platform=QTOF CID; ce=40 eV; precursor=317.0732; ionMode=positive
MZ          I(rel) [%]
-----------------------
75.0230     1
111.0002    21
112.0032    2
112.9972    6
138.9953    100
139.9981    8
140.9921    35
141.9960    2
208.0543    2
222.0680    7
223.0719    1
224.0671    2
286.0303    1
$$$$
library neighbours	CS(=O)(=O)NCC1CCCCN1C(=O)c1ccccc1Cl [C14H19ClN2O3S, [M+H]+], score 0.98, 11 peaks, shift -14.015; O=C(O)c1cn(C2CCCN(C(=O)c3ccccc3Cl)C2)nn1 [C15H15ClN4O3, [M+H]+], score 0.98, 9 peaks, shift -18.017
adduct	[M+H]+
formula	C13H17ClN2O3S
fragments	222.0680 C12H13ClNO+; 138.9953 C7H4ClO+; 111.0002 C6H4Cl+
name	1-[1-(3-chlorobenzoyl)pyrrolidin-2-yl]-N-methylmethanesulfonamide
smiles	O=S(=O)(CC1CCCN1C(=O)c1cccc(Cl)c1)NC
